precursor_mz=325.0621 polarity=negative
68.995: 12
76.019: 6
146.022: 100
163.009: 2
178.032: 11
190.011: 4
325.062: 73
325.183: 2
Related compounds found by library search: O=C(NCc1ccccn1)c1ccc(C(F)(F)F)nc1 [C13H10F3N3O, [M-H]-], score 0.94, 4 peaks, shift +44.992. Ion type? [M-H]-. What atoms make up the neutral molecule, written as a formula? C15H13F3N2OS. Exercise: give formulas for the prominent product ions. 178.032 C9H8NOS-; 146.022 C6H3F3N-; 76.019 C5H2N-; 68.995 CF3-. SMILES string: O=C(NCC1(c2ccsc2)CC1)c1ccc(C(F)(F)F)nc1. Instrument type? Orbitrap ID-X. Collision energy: NCE 20/45/60 merged.
